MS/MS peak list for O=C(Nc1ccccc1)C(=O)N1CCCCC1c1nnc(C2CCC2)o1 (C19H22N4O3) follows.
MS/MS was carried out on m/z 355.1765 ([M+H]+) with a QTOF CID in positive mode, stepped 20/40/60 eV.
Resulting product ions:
BIG PEAKS (above 30% of base peak): m/z 234.124 [C12H16N3O2+]; 231.113 [C13H15N2O2+]; 84.081 [C5H10N+]
MID-SIZE PEAKS (5-30%): m/z 355.177 [C19H23N4O3+]; 262.119 [C13H16N3O3+]; 206.129 [C11H16N3O+]; 125.071 [C6H9N2O+]; 120.045 [C7H6NO+]; 110.060 [C6H8NO+]; 97.040 [C4H5N2O+]; 92.050 [C6H6N+]; 77.039 [C6H5+]
